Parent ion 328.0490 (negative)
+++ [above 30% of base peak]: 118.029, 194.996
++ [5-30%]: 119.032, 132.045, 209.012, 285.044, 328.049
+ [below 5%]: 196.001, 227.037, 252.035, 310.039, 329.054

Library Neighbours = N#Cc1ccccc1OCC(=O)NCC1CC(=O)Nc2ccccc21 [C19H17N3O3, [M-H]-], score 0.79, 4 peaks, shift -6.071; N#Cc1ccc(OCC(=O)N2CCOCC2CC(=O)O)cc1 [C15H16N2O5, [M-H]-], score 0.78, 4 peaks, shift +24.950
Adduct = [M-H]-
Neutral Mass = 329.0567
Candidate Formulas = C16H12ClN3O3 (-1.3 ppm), C13H12FNO8 (+4.8 ppm), C13H19Cl2F2NS (-6.2 ppm); 80 CHNOPSFCl formulas within 10 ppm
Formula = C16H12ClN3O3
Fragments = 310.039 C16H9ClN3O2-; 285.044 C15H10ClN2O2-; 209.012 C9H6ClN2O2-; 194.996 C8H4ClN2O2-; 132.045 C8H6NO-; 118.029 C7H4NO-
Smiles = N#Cc1ccccc1OCC(=O)Nc1cccc(Cl)c1C(N)=O
Instrument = Bruker timsTOF Pro 2
Collision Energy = 20 eV
Ccs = 184.3
